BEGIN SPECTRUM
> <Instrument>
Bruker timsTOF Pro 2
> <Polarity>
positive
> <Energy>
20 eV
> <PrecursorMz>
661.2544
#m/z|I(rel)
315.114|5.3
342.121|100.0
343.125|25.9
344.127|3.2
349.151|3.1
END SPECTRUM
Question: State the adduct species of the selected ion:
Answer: [2M+Na]+
Question: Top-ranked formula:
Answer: C19H17N3O2
Question: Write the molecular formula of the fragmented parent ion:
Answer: C38H34N6NaO4+
Question: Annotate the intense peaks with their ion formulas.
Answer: 342.121 C19H17N3NaO2+
